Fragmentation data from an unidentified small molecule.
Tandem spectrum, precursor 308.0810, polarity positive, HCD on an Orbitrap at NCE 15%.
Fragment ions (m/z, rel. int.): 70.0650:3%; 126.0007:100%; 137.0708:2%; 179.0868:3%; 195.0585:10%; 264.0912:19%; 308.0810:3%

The [M+H]+ assignment implies a neutral mass of 308.0810 - 1.0073 = 307.0737 Da.
We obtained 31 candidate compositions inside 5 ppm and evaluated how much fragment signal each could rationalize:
C12H13N5O3S -0.6 ppm, 97%
C11H15ClFN3O4 +0.7 ppm, 28%
C9H11F2N5O5 +2.9 ppm, 28%
C11H17NO7S +3.7 ppm, 88%
C9H14FN5O4S -4.3 ppm, 97%
Coverage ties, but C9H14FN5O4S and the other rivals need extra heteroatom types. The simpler C12H13N5O3S is right (-0.6 ppm; RDBE 9).
Annotated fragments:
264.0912 C11H14N5OS+, loss of carbon dioxide (CO2)
195.0585 C9H11N2OS+, loss of C3H3N3O2
126.0007 C5H4NOS+, loss of C7H10N4O2
Rough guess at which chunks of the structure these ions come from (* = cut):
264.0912 *c1cn(C2CCN(C(=O)c3csnc3C)C2)nn1
195.0585 *C1CCN(C(=O)c2csnc2C)C1
126.0007 *C(=O)c1csnc1C
Formula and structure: C12H13N5O3S; Cc1nscc1C(=O)N1CCC(n2cc(C(=O)O)nn2)C1
